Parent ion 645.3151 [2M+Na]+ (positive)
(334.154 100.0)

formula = C18H21N3O2
fragments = 334.154 C18H21N3NaO2+
rdbe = 10
instrument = Bruker timsTOF Pro 2
collision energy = 20 eV
ccs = 255.0
